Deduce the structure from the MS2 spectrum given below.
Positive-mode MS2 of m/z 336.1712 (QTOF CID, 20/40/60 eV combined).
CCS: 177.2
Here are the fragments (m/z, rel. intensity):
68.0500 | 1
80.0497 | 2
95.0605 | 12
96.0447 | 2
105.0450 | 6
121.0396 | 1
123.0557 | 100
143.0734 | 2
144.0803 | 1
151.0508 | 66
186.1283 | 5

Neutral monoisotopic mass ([M+H]+): 336.1712 - 1.0073 = 335.1639 Da
The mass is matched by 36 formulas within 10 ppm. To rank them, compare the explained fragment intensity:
C11H23FN7O2P +1.3 ppm, 99%
C20H21N3O2 +1.6 ppm, 99%
C17H22FN3O3 -1.8 ppm, 99%
C10H19F2N9O2 +2.8 ppm, 99%
C17H25N3O2S -8.4 ppm, 99%
Result: C20H21N3O2 (+1.6 ppm, RDBE 12). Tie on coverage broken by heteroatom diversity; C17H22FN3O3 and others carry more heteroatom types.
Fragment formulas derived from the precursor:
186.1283 C13H16N+, loss of C7H6N2O2
151.0508 C7H7N2O2+, loss of C13H15N
123.0557 C6H7N2O+, loss of C14H15NO
105.0450 C6H5N2+, loss of C14H17NO2
95.0605 C5H7N2+, loss of C15H15NO2
Product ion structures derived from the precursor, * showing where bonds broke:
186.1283 *N(CCC)c1cccc2ccccc12
151.0508 *C(=O)Cn1nc(C)ccc1=O
123.0557 *Cn1nc(C)ccc1=O
Everything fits CCCN(C(=O)Cn1nc(C)ccc1=O)c1cccc2ccccc12, a C20H21N3O2 molecule.
